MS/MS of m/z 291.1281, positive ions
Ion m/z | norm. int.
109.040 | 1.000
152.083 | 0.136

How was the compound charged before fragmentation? [M+H]+
What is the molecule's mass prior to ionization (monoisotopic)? 290.1201
Which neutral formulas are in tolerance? C14H18N4OS (+2.4 ppm), C8H20F2N4O3S (-5.5 ppm), C6H14F4N8O (-6.4 ppm); 28 CHNOPSFCl formulas within 10 ppm
Provide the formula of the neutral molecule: C14H18N4OS
MS2 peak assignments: 152.083 C7H10N3O+, 109.040 C5H5N2O+
Suggested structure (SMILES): Cn1nccc1C(=O)NCCN1CCc2sccc2C1
Which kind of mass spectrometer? Bruker timsTOF Pro 2
Collision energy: 60 eV
CCS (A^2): 167.9
